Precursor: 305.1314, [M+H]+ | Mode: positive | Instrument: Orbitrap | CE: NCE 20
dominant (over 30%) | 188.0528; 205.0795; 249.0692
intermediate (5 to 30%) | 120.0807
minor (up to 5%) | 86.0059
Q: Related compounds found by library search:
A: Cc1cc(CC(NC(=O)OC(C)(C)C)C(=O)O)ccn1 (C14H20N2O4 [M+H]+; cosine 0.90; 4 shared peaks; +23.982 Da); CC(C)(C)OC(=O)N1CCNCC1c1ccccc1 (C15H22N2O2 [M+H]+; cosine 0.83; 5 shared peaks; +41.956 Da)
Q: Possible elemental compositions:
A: C16H20N2O2S (-1.4 ppm), C7H22FN6O2PS (-1.8 ppm), C13H18F2N2O4 (+2.2 ppm), C14H14F2N6 (-2.2 ppm), C24H16 (-3.5 ppm); 23 CHNOPSFCl formulas within 5 ppm
Q: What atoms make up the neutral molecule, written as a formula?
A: C16H20N2O2S
Q: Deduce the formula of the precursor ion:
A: C16H21N2O2S+
Q: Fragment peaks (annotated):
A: 249.0692 C12H13N2O2S+, 205.0795 C11H13N2S+, 188.0528 C11H10NS+
Q: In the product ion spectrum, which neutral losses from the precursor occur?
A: C4H8 (butene) to 249.0692, C5H8O2 (a Boc group, as isobutene + CO2) to 205.0795
Q: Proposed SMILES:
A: CC(C)(C)OC(=O)NC(Cc1ccccc1)c1nccs1
Q: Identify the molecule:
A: tert-Butyl (2-phenyl-1-(thiazol-2-yl)ethyl)carbamate
